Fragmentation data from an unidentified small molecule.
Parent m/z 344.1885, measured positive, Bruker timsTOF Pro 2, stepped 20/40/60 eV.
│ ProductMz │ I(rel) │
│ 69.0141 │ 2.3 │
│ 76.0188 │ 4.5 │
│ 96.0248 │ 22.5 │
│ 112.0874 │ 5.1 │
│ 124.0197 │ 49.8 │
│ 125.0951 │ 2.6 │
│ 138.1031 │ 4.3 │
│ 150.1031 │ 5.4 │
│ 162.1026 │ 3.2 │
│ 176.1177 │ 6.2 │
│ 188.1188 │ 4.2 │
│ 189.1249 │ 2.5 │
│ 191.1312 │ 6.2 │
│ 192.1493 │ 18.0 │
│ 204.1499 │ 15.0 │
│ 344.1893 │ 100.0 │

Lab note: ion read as [M+H]+, so M = 344.1885 - 1.0073 = 343.1812 Da.
Of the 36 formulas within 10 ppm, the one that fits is C18H22FN5O (+1.1 ppm, RDBE 10).
Diagnostic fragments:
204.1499 C12H18N3+, loss of C6H5FN2O
192.1493 C11H18N3+, loss of C7H5FN2O
176.1177 C10H14N3+, loss of C8H9FN2O
124.0197 C6H3FNO+, loss of C12H20N4
96.0248 C5H3FN+, loss of C13H20N4O
Substructure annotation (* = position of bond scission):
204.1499 *CC(c1nc(C(C)C)n[nH]1)C(C*)C1CC1
176.1177 *C(c1nc(C(C)C)n[nH]1)C(*)C1CC1
124.0197 *C(=O)c1ccncc1F
96.0248 *c1ccncc1F
The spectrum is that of 4-[(3R,4R)-3-cyclopropyl-4-[3-(propan-2-yl)-1H-1,2,4-triazol-5-yl]pyrrolidine-1-carbonyl]-3-fluoropyridine, C18H22FN5O, SMILES c1(C(C)C)n[nH]c(C2CN(C(=O)c3ccncc3F)CC2C2CC2)n1.
